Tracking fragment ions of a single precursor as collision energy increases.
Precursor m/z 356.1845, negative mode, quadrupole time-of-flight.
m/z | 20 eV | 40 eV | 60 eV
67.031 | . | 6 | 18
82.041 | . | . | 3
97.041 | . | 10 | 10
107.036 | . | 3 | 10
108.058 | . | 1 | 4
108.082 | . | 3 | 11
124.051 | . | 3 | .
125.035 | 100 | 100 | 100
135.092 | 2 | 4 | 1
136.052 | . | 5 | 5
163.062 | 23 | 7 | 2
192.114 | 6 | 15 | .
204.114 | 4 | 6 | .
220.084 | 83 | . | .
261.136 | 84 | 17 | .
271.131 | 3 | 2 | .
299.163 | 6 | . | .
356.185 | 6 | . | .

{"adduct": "[M-H]-", "formula": "C17H23N7O2", "name": "7-(1-cyclopentyl-1H-pyrazole-5-carbonyl)-N,3-dimethyl-5H,6H,7H,8H-[1,2,4]triazolo[4,3-a]pyrazine-6-carboxamide", "smiles": "n1(C2CCCC2)nccc1C(=O)N1Cc2nnc(C)n2CC1C(=O)NC"}
